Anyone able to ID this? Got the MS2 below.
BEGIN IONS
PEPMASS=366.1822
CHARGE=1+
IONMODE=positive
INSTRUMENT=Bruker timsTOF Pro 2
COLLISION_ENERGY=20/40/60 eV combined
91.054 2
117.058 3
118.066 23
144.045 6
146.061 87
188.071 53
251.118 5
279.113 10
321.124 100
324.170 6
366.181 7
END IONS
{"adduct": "[M+H]+", "formula": "C21H23N3O3", "smiles": "C(=O)(NCC)c1ccc(C)c(NC(=O)c2ccc3c(c2)CCN3C(C)=O)c1"}
